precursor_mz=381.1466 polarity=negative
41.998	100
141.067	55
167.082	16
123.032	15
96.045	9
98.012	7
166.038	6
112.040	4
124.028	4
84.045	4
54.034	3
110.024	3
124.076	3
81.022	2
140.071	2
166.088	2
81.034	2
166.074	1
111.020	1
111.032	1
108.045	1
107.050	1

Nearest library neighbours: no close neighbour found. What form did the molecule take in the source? [M-H]-. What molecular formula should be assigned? C18H23FN2O6. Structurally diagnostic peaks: 41.998 = cyanate. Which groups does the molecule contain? carboxylic acid, amide, ketone, carbamate, benzene ring. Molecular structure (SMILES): FCC(=O)C(CC(=O)O)NC(=O)C(NC(=O)OCc1ccccc1)C(C)C. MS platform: Orbitrap ID-X. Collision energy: NCE 60.
